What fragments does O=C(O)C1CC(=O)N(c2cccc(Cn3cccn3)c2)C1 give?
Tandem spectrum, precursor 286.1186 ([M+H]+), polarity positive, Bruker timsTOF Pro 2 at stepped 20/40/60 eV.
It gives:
peak 90.047 I=3
peak 91.055 I=9
peak 117.058 I=5
peak 118.066 I=29
peak 128.062 I=3
peak 129.070 I=4
peak 130.066 I=11
peak 131.073 I=16
peak 143.074 I=2
peak 144.081 I=10
peak 146.097 I=16
peak 172.076 I=3
peak 190.087 I=2
peak 218.082 I=100
peak 286.119 I=16
CCS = 162.5
